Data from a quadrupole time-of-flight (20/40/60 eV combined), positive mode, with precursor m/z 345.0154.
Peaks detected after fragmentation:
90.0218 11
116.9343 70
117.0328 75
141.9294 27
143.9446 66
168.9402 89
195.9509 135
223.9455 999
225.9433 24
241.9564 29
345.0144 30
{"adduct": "[M+H]+", "formula": "C12H11BrF2N4O", "rdbe": "8", "name": "6-bromo-N-cyclopropyl-N-(2,2-difluoroethyl)pyrazolo[1,5-a]pyrimidine-2-carboxamide", "smiles": "O=C(c1cc2ncc(Br)cn2n1)N(CC(F)F)C1CC1"}
